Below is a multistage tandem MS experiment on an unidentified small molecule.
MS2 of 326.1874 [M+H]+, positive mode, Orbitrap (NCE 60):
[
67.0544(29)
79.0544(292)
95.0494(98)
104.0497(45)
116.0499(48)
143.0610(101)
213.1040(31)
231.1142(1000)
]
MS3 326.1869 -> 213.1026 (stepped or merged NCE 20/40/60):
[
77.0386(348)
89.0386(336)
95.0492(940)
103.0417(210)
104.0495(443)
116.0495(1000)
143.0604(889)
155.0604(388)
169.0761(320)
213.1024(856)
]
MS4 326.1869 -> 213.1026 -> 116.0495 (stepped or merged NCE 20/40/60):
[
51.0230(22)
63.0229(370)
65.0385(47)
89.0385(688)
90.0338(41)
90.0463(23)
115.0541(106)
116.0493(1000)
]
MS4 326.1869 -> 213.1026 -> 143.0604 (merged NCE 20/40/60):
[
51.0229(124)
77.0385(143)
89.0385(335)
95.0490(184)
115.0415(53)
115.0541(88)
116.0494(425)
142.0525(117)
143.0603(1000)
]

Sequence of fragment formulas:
C19H24N3O2+ -(C6H11NO)-> C13H13N2O+ -(C4H6O)-> C9H7N2+
Q: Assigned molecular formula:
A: C19H23N3O2
Q: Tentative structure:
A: CC(C)c1cc(C(=O)NC2C=CC(CO)C2)nn1-c1ccccc1
